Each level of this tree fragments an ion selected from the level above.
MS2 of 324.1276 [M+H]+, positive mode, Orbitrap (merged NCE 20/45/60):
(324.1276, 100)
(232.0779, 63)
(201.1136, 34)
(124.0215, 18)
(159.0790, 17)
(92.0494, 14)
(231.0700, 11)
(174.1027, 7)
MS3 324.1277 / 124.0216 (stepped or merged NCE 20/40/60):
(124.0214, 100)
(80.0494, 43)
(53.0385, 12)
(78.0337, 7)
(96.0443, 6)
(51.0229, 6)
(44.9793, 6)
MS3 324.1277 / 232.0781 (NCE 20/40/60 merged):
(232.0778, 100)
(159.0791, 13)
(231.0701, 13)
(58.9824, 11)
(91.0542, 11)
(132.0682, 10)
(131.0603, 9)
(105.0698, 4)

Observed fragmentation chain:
C17H18N5S+, minus C11H12N4 gives C6H6NS+
C17H18N5S+, minus C6H6N gives C11H12N4S+
Which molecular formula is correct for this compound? C17H17N5S
Which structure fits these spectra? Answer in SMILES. S(Cc1ccccn1)c1nnc2n1CCN2c1ccc(C)cc1
